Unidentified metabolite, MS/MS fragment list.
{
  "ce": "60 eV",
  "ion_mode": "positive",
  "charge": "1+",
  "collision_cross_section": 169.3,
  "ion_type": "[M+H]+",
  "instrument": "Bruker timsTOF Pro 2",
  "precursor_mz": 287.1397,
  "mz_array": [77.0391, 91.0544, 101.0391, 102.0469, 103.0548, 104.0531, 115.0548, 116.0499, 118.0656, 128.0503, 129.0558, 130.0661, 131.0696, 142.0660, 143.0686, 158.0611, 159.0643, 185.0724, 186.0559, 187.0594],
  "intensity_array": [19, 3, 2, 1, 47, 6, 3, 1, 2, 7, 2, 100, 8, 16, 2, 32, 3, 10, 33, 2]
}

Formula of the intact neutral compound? C16H18N2O3
Translate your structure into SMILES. Cc1cccc2c(O)c(C(=O)NC3CCOCC3)cnc12
